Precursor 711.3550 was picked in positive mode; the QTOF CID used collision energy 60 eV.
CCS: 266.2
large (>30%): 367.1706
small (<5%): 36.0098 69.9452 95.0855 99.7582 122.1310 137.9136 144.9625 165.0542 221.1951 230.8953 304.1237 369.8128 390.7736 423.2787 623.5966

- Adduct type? [2M+Na]+
- What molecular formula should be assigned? C16H23F3N4O
- Give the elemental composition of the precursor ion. C32H46F6N8NaO2+
- Annotation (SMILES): CC(C)n1ncc(C(=O)N2CCCN3CCCC3C2)c1C(F)(F)F
